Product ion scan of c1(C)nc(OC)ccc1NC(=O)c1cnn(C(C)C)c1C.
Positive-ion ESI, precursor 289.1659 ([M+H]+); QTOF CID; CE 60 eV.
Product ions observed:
Ion m/z, Height
80.0499, 0.021
82.0293, 0.054
95.0606, 0.050
96.0687, 0.051
105.0449, 0.029
108.0558, 0.021
109.0399, 1.000
121.0401, 0.031
122.0473, 0.041
123.0552, 0.022
124.0632, 0.170
139.0869, 0.021
150.0424, 0.046
Ion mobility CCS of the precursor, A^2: 174.8
